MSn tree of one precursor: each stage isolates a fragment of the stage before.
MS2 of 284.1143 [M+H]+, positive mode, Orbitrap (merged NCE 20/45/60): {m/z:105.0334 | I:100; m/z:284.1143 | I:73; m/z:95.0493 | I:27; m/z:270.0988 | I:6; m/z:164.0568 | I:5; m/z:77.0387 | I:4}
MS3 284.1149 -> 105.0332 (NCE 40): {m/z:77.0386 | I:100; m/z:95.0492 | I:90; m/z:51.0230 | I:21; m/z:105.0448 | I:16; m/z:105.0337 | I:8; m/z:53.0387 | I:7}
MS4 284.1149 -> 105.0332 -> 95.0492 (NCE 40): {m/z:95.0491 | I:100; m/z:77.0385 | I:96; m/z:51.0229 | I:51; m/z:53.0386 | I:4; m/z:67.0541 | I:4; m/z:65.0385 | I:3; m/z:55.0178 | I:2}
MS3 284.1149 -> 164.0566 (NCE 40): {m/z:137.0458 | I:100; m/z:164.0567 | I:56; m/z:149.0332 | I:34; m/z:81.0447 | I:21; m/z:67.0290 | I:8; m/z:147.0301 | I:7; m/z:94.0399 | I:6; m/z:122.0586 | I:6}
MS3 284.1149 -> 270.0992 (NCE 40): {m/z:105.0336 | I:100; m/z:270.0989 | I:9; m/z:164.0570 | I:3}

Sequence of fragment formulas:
C14H14N5O2+ -(C8H8O)-> C6H6N5O+
C14H14N5O2+ -(CH2)-> C13H12N5O2+
FORMULA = C14H13N5O2
SMILES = COCc1ncc(-c2noc(-c3ccccc3)n2)c(N)n1
